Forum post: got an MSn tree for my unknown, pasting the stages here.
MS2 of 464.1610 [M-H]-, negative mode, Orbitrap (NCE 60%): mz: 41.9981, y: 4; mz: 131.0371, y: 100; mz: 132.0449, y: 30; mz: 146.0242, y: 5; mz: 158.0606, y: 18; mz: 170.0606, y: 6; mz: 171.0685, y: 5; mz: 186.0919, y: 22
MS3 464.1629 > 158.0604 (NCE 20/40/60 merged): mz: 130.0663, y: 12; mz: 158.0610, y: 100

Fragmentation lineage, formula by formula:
C28H22N3O4- -(C18H14N2O3)-> C10H8NO-
formula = C28H23N3O4
smiles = O=C1Nc2ccccc2C1C1CCN(C(=O)c2cccc(N3C(=O)c4ccccc4C3=O)c2)CC1
